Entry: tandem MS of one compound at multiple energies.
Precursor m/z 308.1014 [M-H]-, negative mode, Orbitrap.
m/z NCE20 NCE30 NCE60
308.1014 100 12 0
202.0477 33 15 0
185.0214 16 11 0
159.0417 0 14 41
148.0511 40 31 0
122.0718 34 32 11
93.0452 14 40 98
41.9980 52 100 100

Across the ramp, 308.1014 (C15H13F3N3O-) is the base peak at the low end and 41.9980 (CNO-) at the high end.
fragments	185.0214 C9H4F3O-, 148.0511 C7H6N3O-, 122.0718 C6H8N3-, 93.0452 C5H5N2-, 41.9980 CNO-
formula	C15H14F3N3O
smiles	O=C(Cc1cccc(C(F)(F)F)c1)N1CCc2nc[nH]c2C1
name	1-{1H,4H,5H,6H,7H-IMIDAZO[4,5-C]PYRIDIN-5-YL}-2-[3-(TRIFLUOROMETHYL)PHENYL]ETHAN-1-ONE
